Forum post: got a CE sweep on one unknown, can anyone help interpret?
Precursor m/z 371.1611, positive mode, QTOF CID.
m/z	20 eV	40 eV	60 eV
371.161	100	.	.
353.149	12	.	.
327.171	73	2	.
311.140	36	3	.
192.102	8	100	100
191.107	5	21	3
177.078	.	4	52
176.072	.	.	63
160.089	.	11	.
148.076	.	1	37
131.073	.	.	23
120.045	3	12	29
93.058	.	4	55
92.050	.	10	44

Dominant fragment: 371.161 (C20H23N2O5+) at low energy, 192.102 (C11H14NO2+) at high energy.
Fragmented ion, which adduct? [M+H]+
Can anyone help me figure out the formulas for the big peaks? 353.149 C20H21N2O4+; 327.171 C19H23N2O3+; 311.140 C18H19N2O3+; 192.102 C11H14NO2+; 191.107 C12H15O2+; 177.078 C10H11NO2+; 176.072 C10H10NO2+; 160.089 C11H12O+
Which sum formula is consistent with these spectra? C20H22N2O5
SMILES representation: COc1cc2c(cc1OC)C(CC(=O)O)N(C(=O)Cc1cccnc1)CC2
